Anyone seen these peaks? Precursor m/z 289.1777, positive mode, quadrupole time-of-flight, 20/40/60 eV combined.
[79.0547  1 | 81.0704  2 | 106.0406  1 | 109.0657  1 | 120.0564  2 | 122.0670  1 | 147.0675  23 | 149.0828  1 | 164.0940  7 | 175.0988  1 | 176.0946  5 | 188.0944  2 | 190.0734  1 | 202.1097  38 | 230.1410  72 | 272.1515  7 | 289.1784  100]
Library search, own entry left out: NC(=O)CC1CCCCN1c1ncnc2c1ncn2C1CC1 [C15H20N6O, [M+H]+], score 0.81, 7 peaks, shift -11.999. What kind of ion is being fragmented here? [M+H]+. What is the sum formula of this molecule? C14H20N6O. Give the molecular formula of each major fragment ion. 272.1515 C14H18N5O+, 230.1410 C12H16N5+, 202.1097 C10H12N5+, 176.0946 C8H10N5+, 164.0940 C7H10N5+, 147.0675 C7H7N4+. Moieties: amide, piperidine, pyrazole, pyrimidine. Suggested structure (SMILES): Cc1nc(N2CCCCC2CC(N)=O)c2cnn(C)c2n1. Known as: 2-(1-{1,6-dimethyl-1H-pyrazolo[3,4-d]pyrimidin-4-yl}piperidin-2-yl)acetamide.
